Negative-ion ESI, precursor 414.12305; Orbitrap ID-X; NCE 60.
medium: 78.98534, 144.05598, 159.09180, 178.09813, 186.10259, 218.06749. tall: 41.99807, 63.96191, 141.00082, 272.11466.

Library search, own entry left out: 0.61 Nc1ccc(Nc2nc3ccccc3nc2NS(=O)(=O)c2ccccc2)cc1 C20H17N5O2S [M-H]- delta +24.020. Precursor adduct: [M-H]-. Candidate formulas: C11H26Cl2F3N7S (+0.9 ppm), C19H21N5O4S (-2.6 ppm), C19H18FN5O5 (+2.7 ppm), C15H31ClN3O2PS2 (+4.7 ppm); 85 CHNOPSFCl formulas within 5 ppm. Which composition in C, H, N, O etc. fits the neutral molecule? C19H21N5O4S. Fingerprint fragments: 41.99807 = cyanate. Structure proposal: O=S(=O)(CC(CC)NC(=O)c1cnn(-c2ccc(=O)[nH]n2)c1C)c1ccccc1.
